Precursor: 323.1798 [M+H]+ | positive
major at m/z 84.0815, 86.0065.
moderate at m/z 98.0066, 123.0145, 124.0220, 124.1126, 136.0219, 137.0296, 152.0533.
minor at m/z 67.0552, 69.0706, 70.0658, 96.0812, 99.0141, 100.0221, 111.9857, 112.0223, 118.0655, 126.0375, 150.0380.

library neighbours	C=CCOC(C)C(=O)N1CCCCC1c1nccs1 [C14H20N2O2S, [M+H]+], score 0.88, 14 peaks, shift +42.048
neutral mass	322.1715
formula	C17H26N2O2S
diagnostic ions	84.0815 = tetrahydropyridinium (piperidine type)
smiles	CCC(OC1CCCC1)C(=O)N1CCCCC1c1nccs1
instrument	Bruker timsTOF Pro 2
collision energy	60 eV
ccs	175.2
